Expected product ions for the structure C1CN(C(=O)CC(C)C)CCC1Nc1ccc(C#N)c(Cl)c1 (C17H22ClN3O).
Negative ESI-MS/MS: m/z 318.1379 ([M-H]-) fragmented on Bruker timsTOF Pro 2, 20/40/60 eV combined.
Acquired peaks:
MZ, rel. int. [%], Annotation
115.0306, 8, C7H3N2-
141.0459, 3, C9H5N2-
150.0118, 5, C8H5ClN-
151.0073, 27, C7H4ClN2-
177.0225, 14, C9H6ClN2-
198.1038, 2, C12H12N3-
234.0808, 100, C12H13ClN3-
318.1380, 99, C17H21ClN3O-
CCS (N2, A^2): 184.4
